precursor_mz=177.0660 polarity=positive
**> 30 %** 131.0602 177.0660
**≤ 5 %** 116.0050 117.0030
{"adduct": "[M+H]+", "formula": "C9H8N2O2", "groups": "carboxylic acid, benzene ring, pyrazole", "name": "2-(1H-indazol-6-yl)acetic acid", "smiles": "O=C(O)Cc1ccc2cn[nH]c2c1", "instrument": "Orbitrap ID-X", "collision_energy": "NCE 20%"}
